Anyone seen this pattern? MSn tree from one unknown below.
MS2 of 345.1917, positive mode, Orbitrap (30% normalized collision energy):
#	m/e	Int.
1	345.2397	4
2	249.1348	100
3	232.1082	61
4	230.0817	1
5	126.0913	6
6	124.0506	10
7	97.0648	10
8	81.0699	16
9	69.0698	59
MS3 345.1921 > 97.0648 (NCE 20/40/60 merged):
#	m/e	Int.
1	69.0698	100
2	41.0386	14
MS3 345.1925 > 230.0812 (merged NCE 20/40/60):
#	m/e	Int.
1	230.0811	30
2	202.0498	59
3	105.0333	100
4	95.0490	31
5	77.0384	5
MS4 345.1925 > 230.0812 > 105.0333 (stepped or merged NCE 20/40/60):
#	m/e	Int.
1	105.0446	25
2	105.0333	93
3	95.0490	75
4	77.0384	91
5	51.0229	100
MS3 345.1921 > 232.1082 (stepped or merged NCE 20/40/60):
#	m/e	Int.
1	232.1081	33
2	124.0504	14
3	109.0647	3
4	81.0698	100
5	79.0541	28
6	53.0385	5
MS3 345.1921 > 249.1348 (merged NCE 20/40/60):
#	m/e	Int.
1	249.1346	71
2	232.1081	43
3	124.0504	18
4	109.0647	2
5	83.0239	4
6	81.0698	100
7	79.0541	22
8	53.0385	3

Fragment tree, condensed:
C18H25N4O3+ -(C12H16N4O2)-> C6H9O+
C18H25N4O3+ -(C6H11NO)-> C12H14N3O2+
C18H25N4O3+ -(C6H8O)-> C12H17N4O2+
How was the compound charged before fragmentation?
[M+H]+
What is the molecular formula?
C18H24N4O3
Any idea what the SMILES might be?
Cc1nc(-c2noc(C3CCC(NC(=O)C4CCCC4)CC3)n2)co1
